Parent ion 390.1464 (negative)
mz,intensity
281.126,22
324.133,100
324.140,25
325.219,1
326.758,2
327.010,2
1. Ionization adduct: [M+HCOO]-
2. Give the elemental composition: C18H20FN3O3
3. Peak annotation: 324.133 C18H18N3O3-
4. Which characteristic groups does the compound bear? amide, benzene ring, pyrrolidine
5. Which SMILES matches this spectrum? Cc1ccc(-c2cnc(CCC(=O)N3CC(F)CC3C(N)=O)o2)cc1
6. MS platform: Bruker timsTOF Pro 2
7. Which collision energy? 20 eV
8. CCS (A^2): 276.5
